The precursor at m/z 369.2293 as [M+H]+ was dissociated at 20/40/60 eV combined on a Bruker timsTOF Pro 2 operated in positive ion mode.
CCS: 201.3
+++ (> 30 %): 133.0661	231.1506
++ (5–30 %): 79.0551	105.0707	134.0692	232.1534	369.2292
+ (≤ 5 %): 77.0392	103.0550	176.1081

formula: C21H28N4O2
groups: amide, tertiary amine, benzene ring, piperazine
smiles: CCc1ccc(C(=O)N2CCN(Cc3nc(C4CCCC4)no3)CC2)cc1
